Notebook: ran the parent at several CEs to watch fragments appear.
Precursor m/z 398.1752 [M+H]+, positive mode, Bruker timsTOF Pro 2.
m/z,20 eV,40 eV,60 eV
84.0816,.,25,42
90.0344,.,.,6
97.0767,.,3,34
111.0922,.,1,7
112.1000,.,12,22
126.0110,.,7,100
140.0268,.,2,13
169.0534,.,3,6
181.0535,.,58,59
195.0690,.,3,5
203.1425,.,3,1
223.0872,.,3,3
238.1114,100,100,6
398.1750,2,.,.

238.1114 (C12H17ClN3+) rules the low-energy spectrum, and 126.0110 (C6H5ClN+) rules the high-energy one.
{"fragments": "238.1114 C12H17ClN3+; 181.0535 C9H10ClN2+; 140.0268 C7H7ClN+; 126.0110 C6H5ClN+; 112.1000 C6H12N2+; 97.0767 C5H9N2+; 84.0816 C5H10N+", "formula": "C21H24ClN5O", "smiles": "Cc1ccc(-c2noc(C(C)N3CCN(Cc4ccncc4Cl)CC3)n2)cc1"}
